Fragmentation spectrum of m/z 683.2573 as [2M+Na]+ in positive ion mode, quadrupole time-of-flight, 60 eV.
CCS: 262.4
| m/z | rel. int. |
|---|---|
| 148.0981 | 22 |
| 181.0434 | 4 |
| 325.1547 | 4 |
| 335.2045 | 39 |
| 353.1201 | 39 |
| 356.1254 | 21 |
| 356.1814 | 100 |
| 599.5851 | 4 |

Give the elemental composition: C16H18N4O4. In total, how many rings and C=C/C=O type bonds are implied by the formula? 10. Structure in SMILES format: CC(C)C(NC(=O)c1ccc(C(=O)O)cn1)c1nc(C2CC2)no1.
